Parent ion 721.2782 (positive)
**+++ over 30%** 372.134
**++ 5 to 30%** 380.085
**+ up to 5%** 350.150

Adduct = [2M+Na]+
Formula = C17H20FN3O4
Fragments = 372.134 C17H20FN3NaO4+
Instrument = Bruker timsTOF Pro 2
Collision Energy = 20/40/60 eV combined
Ccs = 244.9
